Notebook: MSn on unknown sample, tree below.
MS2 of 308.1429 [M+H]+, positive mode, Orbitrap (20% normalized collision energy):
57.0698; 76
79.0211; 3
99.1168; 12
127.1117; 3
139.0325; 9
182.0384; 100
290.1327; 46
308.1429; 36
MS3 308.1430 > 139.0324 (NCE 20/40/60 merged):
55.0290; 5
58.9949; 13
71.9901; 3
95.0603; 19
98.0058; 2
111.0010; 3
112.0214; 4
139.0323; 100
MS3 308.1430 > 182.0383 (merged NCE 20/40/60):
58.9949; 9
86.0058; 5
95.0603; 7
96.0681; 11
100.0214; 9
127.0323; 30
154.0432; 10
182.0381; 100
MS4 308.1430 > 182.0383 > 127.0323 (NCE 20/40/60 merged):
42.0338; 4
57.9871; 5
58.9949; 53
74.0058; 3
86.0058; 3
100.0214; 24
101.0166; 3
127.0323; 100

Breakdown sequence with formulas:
C15H22N3O2S+ -(C9H15NO2)-> C6H7N2S+
C15H22N3O2S+ -(C8H14O)-> C7H8N3OS+ -(C2HNO)-> C5H7N2S+
formula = C15H21N3O2S
smiles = CCCC(CCC)C(=O)Nc1c(C)nc2sccn2c1=O
